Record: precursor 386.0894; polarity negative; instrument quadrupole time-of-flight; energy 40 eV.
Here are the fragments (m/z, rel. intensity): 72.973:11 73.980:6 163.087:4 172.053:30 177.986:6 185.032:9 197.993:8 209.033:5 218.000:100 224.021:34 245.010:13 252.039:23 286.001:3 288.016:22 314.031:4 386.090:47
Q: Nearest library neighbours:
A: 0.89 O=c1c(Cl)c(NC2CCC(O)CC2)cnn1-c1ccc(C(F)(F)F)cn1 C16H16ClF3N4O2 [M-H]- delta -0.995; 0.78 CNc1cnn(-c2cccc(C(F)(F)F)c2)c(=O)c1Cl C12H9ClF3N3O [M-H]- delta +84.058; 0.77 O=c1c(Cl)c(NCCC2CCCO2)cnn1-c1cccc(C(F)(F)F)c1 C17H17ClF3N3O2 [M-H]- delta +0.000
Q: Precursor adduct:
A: [M-H]-
Q: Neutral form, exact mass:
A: 387.0961
Q: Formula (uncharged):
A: C17H17ClF3N3O2
Q: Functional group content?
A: alcohol; benzene ring; trifluoromethyl; aryl chloride
Q: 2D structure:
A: O=c1c(Cl)c(NC2CCC(O)CC2)cnn1-c1cccc(C(F)(F)F)c1
